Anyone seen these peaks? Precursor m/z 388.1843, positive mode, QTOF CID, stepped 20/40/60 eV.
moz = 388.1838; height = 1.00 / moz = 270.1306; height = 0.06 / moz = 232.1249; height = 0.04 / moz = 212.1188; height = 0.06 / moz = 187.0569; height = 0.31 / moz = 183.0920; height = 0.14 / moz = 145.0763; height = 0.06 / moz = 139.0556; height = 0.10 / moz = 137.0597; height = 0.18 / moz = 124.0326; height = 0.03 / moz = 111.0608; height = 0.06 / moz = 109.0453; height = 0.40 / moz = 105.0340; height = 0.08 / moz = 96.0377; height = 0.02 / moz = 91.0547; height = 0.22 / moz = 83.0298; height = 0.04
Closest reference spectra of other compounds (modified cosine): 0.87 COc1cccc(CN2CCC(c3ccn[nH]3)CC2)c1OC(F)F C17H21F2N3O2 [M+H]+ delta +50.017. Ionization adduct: [M+H]+. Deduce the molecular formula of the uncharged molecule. C21H23F2N3O2. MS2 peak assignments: 187.0569 C9H9F2O2+, 183.0920 C12H11N2+, 139.0556 C8H8FO+, 137.0597 C8H9O2+, 111.0608 C7H8F+, 109.0453 C7H6F+, 105.0340 C7H5O+, 91.0547 C7H7+. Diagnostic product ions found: 91.0547 = benzyl/tropylium. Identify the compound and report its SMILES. COc1cccc(CN2CCC(c3c[nH]c4ncccc34)CC2)c1OC(F)F.
